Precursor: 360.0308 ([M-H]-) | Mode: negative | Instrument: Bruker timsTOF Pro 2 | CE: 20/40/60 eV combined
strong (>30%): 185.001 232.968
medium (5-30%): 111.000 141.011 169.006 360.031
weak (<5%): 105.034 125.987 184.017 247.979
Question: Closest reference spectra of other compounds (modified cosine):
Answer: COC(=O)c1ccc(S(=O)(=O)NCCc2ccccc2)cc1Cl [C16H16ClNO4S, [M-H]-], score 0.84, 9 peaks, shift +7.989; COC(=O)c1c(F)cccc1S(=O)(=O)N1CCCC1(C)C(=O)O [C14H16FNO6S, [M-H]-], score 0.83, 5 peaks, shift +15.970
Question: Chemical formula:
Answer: C14H16ClNO6S
Question: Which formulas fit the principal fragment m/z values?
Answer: 232.968 C8H6ClO4S-; 169.006 C8H6ClO2-; 141.011 C7H6ClO-; 111.000 C6H4Cl-; 105.034 C7H5O-
Question: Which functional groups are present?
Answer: carboxylic acid, ester, methoxy, sulfonamide, benzene ring, pyrrolidine, aryl chloride
Question: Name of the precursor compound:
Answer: 1-[3-chloro-4-(methoxycarbonyl)benzenesulfonyl]-2-methylpyrrolidine-2-carboxylic acid
Question: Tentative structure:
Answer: COC(=O)c1ccc(S(=O)(=O)N2CCCC2(C)C(=O)O)cc1Cl
